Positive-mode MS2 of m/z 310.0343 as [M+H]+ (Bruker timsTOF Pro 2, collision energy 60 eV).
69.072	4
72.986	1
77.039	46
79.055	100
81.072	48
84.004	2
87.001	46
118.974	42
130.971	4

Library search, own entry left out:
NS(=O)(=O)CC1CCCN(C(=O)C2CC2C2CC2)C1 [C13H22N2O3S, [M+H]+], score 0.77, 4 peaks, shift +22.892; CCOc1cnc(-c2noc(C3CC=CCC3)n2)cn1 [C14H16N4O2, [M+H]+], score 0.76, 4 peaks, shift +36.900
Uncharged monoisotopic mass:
309.0260
Which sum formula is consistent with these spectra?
C11H16ClNO3S2
Rings/DBs:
4
Functional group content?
sulfonamide, thiophene, aryl chloride
Structural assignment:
Cc1cc(S(=O)(=O)NC2CCCOCC2)sc1Cl
